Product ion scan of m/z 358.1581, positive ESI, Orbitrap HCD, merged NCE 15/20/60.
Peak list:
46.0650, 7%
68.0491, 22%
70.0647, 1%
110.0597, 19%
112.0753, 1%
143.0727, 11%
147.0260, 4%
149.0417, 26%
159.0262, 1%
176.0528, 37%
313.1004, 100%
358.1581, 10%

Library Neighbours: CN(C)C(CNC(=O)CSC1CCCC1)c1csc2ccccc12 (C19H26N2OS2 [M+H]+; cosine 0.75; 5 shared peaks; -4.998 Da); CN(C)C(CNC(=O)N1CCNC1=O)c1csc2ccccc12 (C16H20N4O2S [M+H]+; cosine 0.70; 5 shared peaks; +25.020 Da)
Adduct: [M+H]+
Formula: C19H23N3O2S
Neutral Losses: C2H7N (dimethylamine or ethylamine) to 313.1004
Rdbe: 10
Smiles: Cc1noc(C)c1CC(=O)NCC(c1csc2ccccc12)N(C)C
